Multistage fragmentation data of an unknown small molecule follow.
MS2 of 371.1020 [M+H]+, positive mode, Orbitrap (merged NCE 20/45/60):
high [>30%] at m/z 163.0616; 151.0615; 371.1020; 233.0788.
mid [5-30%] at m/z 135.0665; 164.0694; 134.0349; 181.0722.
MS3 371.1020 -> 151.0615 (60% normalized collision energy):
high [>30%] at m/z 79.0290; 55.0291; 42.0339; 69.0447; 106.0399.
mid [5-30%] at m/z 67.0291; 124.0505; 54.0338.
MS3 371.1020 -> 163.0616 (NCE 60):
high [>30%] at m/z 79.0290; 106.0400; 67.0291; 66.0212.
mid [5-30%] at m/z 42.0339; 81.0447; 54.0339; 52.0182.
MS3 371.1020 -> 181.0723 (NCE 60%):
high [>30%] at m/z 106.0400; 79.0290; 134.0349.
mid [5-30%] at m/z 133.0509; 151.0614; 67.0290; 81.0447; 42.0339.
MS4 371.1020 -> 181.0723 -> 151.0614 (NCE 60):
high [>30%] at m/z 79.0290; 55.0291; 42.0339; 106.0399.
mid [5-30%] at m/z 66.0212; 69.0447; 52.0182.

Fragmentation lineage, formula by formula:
C17H16ClN6O2+ -(C11H9ClN2O)-> C6H7N4O+
C17H16ClN6O2+ -(C10H9ClN2O)-> C7H7N4O+
formula	C17H15ClN6O2
smiles	Cn1cnc2ncn(Cc3nc(CCc4ccc(Cl)cc4)no3)c(=O)c21
